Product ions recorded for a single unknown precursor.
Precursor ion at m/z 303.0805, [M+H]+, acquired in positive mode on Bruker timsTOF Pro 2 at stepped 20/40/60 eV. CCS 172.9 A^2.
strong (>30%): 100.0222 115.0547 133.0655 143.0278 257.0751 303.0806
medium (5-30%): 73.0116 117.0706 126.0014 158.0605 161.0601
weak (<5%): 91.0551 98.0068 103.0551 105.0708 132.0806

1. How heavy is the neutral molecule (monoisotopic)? 302.0725
2. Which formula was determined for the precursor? C15H15N2O3S+
3. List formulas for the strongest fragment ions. 257.0751 C14H13N2OS+; 143.0278 C5H7N2OS+; 133.0655 C9H9O+; 115.0547 C9H7+; 100.0222 C4H6NS+
4. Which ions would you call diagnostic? 91.0551 = benzyl/tropylium
5. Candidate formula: C15H14N2O3S
6. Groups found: carboxylic acid, amide, benzene ring, thiazole
7. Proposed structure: Cc1ncsc1C(=O)NC1(C(=O)O)CCc2ccccc21
